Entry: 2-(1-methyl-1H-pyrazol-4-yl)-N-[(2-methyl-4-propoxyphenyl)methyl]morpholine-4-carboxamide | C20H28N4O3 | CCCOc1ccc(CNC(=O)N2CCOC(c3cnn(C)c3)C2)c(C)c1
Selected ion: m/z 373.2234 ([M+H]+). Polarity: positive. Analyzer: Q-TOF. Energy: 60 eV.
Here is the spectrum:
**tall [> 30 %]** 121.065
**medium [5–30 %]** 77.039,91.055,109.040
**short [≤ 5 %]** 93.070,95.061,103.054,125.071
CCS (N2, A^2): 183.3
